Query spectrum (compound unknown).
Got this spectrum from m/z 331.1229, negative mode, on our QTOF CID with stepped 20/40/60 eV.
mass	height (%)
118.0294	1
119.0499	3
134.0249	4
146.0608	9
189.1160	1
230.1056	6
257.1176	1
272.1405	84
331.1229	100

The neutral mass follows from [M-H]- as 331.1229 + 1.0073 = 332.1302 Da.
66 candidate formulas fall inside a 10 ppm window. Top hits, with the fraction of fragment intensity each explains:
C11H21ClN8S +1.0 ppm, 100%
C16H20N4O2S -1.6 ppm, 100%
C17H21N2O3P +3.6 ppm, 100%
C9H20N10S2 -3.6 ppm, 100%
Fragment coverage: C16H20N4O2S equals C9H20N10S2. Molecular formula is C16H20N4O2S (-1.6 ppm, RDBE 9).
Taking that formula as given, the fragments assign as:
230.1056 C13H14N2O2-, loss of C3H5N2S
146.0608 C9H8NO-, loss of C7H11N3OS
119.0499 C8H7O-, loss of C8H12N4OS
Substructure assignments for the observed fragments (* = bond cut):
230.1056 *NC(=O)N1CCCCCC1c1ccc(O*)cc1
119.0499 *C(*)c1ccc(OC)cc1
Assigned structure COc1ccc(C2CCCCCN2C(=O)Nc2nncs2)cc1; molecular formula C16H20N4O2S.
